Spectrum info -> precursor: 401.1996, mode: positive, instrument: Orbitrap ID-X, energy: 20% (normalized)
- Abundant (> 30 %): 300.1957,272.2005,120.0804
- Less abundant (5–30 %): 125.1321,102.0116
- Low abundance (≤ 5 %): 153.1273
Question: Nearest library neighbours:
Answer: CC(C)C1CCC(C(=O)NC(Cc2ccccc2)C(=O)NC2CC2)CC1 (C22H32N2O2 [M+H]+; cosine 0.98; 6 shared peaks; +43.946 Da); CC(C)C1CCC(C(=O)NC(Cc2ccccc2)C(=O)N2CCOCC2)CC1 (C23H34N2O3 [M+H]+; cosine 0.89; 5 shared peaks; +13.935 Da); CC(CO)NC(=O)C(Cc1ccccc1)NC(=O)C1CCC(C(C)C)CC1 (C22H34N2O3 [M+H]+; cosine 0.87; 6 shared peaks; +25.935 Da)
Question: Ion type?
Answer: [M+H]+
Question: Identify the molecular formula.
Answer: C21H28N4O2S
Question: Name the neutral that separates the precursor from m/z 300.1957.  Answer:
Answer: C2H3N3S
Question: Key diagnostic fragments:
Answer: 120.0804 = phenylalanine immonium
Question: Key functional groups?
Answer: amide, benzene ring
Question: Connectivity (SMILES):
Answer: CC(C)C1CCC(C(=O)NC(Cc2ccccc2)C(=O)Nc2nncs2)CC1
